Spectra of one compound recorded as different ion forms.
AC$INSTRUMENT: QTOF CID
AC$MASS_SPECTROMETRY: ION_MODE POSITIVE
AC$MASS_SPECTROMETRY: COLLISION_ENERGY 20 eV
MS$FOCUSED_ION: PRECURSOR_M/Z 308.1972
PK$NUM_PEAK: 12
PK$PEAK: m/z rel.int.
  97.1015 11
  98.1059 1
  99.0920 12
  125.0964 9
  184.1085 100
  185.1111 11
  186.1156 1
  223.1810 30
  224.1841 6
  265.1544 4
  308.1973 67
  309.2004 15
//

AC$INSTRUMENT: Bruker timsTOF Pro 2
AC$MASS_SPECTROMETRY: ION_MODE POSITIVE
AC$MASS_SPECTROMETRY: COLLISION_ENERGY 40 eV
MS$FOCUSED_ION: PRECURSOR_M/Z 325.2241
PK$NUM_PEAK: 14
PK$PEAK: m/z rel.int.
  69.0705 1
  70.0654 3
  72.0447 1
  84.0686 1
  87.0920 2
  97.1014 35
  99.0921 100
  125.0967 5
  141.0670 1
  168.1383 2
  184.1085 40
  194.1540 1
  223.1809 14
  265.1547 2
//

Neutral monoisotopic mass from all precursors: 324.2165 from 308.1972 as [M+H-NH3]+; 324.2168 from 325.2241 as [M+H]+.
Formula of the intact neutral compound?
C16H28N4O3
Major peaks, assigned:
from the [M+H]+ precursor, 223.1809 C13H23N2O+, 184.1085 C8H14N3O2+, 125.0967 C8H13O+, 99.0921 C5H11N2+, 97.1014 C7H13+
Proper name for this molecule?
{3-[4-(2-cyclohexylacetyl)piperazin-1-yl]propanoyl}urea
Give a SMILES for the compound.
C1CCCCC1CC(=O)N1CCN(CCC(=O)NC(N)=O)CC1
